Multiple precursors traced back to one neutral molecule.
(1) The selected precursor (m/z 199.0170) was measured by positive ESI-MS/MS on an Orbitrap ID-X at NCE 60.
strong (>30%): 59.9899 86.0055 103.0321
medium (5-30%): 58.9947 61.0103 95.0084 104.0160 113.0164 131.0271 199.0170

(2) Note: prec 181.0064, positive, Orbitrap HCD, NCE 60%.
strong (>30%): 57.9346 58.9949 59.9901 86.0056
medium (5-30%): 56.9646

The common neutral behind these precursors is 198.0097 from 199.0170 as [M+H]+, 198.0097 from 181.0064 as [M+H-H2O]+.
Q: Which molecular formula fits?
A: C7H6N2O3S
Q: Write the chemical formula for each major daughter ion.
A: from the [M+H-H2O]+ precursor, 58.9949 C2H3S+
Q: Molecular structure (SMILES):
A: O=C(O)c1cnc2n(c1=O)CCS2
